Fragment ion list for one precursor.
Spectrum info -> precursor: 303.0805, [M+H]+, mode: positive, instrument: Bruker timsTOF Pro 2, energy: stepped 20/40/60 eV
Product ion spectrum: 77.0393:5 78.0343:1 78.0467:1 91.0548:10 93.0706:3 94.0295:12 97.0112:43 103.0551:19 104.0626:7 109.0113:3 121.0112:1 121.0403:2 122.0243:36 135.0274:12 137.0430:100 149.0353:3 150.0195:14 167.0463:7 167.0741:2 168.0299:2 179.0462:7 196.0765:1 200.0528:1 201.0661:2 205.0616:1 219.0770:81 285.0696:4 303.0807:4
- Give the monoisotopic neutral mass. 302.0725
- Give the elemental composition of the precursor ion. C15H15N2O3S+
- Major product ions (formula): 219.0770 C11H11N2O3+, 137.0430 C8H9S+, 97.0112 C5H5S+
- m/z 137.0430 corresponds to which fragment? C8H9S+
- Precursor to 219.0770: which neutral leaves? C4H4S
- Write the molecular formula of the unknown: C15H14N2O3S
- how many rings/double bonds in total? 10
- Detected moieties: carboxylic acid, amide, pyridine, pyrrolidine, thiophene
- Structural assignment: O=C(O)c1cccc(C(=O)N2CCCC2c2cccs2)n1
